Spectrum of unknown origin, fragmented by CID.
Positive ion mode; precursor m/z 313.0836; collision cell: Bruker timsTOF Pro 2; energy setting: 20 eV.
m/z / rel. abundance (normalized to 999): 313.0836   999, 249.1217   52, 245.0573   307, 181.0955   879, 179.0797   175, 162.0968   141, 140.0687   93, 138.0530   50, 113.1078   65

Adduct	[M+H]+
Neutral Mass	312.0755
Precursor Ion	C11H16F3N2O3S+
Fragments	245.0573 C7H12F3N2O2S+; 181.0955 C7H12F3N2+; 179.0797 C7H10F3N2+; 140.0687 C5H9F3N+; 113.1078 C6H13N2+
Formula	C11H15F3N2O3S
Rdbe	4
Groups	tertiary amine, sulfonamide, piperazine, furan, trifluoromethyl
Smiles	CC(N1CCN(S(=O)(=O)c2ccco2)CC1)C(F)(F)F
